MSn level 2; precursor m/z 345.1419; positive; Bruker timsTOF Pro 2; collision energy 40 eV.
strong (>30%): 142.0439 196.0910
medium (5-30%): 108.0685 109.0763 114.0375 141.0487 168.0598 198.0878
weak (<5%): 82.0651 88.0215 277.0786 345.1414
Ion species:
[M+H]+
Possible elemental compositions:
C12H18F2N8S (+0.9 ppm), C14H24N4O2S2 (+1.6 ppm), C18H23ClF2O2 (-2.4 ppm), C19H18F2N2O2 (+2.9 ppm), C12H23F3N4S2 (+8.7 ppm); 71 CHNOPSFCl formulas within 10 ppm
From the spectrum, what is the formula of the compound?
C14H24N4O2S2
Precursor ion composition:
C14H25N4O2S2+
Major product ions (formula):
277.0786 C9H17N4O2S2+; 196.0910 C9H14N3S+; 168.0598 C7H10N3S+; 142.0439 C5H8N3S+; 141.0487 C6H9N2S+; 114.0375 C5H8NS+; 88.0215 C3H6NS+; 82.0651 C5H8N+
What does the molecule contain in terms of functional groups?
sulfonamide; piperidine
Compound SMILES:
CCc1nsc(N2CCCC(S(=O)(=O)NC3CCCC3)C2)n1
